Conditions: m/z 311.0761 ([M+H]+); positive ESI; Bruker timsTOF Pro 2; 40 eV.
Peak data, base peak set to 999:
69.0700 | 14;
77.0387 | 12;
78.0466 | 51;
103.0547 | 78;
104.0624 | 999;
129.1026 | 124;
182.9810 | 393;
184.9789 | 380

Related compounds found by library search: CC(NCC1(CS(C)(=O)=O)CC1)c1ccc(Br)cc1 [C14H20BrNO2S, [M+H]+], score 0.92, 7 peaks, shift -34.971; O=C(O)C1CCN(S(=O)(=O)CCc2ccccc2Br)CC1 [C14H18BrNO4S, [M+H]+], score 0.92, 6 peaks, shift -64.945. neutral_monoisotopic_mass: 310.0681. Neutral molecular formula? C14H19BrN2O. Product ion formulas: 182.9810 C8H8Br+; 129.1026 C6H13N2O+; 104.0624 C8H8+; 103.0547 C8H7+; 78.0466 C6H6+. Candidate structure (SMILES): CC(NC(=O)NC1CCCC1)c1ccc(Br)cc1.
